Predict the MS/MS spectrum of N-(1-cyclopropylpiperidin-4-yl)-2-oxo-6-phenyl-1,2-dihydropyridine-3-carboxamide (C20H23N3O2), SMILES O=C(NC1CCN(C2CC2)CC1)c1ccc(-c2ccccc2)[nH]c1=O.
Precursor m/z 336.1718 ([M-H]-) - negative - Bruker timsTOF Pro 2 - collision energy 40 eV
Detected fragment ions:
169.0535 (3); 170.0610 (67); 195.0561 (3); 213.0671 (8); 239.0820 (6); 265.0983 (4); 308.1399 (100); 336.1717 (7).
